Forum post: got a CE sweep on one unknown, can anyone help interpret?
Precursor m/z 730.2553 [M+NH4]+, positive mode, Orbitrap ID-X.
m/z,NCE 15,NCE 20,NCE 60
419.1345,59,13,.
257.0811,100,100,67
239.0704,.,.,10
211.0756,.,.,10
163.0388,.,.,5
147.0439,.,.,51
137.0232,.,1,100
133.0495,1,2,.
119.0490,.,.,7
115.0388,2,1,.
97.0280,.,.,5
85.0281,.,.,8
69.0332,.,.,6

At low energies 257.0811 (C15H13O4+) dominates the spectrum; 137.0232 (C7H5O3+) does so at high energies.
FRAGMENTS: 419.1345 C21H23O9+, 257.0811 C15H13O4+, 239.0704 C15H11O3+, 147.0439 C9H7O2+, 137.0232 C7H5O3+
FORMULA: C32H40O18
CLASS: Phenylpropanoids and polyketides > Flavonoids > Flavonoid glycosides
NP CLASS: Shikimates and Phenylpropanoids > Flavonoids > Flavanones
SMILES: O=C1CC(c2ccc(OC3OC(CO)C(O)C(O)C3OC3OCC(O)(CO)C3O)cc2)Oc2cc(OC3OC(CO)C(O)C(O)C3O)ccc21
NAME: Glucoquiritin apioside
REPORTED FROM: Glycyrrhiza uralensis, Glycyrrhiza inflata
